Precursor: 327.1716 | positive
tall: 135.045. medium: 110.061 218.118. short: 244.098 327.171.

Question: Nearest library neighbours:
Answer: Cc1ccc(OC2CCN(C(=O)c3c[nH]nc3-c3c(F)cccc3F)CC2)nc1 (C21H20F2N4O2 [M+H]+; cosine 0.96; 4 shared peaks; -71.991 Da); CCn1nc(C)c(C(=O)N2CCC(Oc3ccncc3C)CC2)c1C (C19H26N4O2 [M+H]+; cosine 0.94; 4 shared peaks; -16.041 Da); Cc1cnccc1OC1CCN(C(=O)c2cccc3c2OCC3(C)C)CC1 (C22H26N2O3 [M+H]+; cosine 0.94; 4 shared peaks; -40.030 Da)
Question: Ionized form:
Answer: [M+H]+
Question: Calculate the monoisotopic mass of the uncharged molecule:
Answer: 326.1630
Question: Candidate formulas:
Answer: C18H27ClO3 (-1.7 ppm), C19H22N2O3 (+3.9 ppm), C9H20F2N8O3 (+5.2 ppm); 39 CHNOPSFCl formulas within 10 ppm
Question: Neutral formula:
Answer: C19H22N2O3
Question: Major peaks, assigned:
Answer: 218.118 C13H16NO2+, 135.045 C8H7O2+, 110.061 C6H8NO+
Question: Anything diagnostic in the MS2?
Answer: 135.045 = methylenedioxybenzyl or methoxybenzoyl
Question: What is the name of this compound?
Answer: 4-{[1-(2-methoxybenzoyl)piperidin-4-yl]oxy}-3-methylpyridine
Question: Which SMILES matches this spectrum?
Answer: COc1ccccc1C(=O)N1CCC(Oc2ccncc2C)CC1
Question: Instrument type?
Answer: Bruker timsTOF Pro 2
Question: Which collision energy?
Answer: 20 eV
Question: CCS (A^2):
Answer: 187.7
